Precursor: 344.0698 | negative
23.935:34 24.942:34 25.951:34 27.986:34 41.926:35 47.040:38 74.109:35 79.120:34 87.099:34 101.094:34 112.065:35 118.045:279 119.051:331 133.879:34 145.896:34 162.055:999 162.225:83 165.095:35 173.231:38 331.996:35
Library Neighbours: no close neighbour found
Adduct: [M-H]-
Formula: C18H16ClNO4
Smiles: O=C(O)CC(NC(=O)c1ccc2c(c1)CCO2)c1cccc(Cl)c1
Instrument: Bruker timsTOF Pro 2
Collision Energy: 60 eV
Ccs: 189.0
